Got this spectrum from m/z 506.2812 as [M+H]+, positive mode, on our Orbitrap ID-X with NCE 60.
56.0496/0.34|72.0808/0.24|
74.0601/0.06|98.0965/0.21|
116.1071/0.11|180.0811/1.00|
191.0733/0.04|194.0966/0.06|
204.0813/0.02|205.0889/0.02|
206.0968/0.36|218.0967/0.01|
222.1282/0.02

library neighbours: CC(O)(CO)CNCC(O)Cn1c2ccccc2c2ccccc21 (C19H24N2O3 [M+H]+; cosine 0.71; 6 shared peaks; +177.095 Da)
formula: C33H35N3O2
smiles: CC(C)NCC(O)COC(Cn1c2ccccc2c2ccccc21)Cn1c2ccccc2c2ccccc21
